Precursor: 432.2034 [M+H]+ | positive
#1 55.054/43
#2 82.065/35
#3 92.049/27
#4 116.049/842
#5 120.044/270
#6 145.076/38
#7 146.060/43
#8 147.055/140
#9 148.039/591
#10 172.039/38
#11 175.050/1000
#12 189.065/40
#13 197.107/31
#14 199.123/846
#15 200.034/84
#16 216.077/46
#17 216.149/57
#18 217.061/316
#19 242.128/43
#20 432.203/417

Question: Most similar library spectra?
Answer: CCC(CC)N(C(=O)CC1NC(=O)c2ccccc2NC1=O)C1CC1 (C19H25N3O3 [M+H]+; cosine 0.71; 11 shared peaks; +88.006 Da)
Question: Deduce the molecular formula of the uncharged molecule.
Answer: C24H25N5O3
Question: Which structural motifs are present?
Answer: amide, lactam, tertiary amine, nitrile, benzene ring, piperidine
Question: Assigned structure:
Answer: C(#N)c1ccc(CN2CCC(NC(=O)CC3NC(=O)c4ccccc4NC3=O)CC2)cc1
Question: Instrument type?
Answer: Orbitrap ID-X
Question: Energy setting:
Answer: NCE 20/45/60 merged
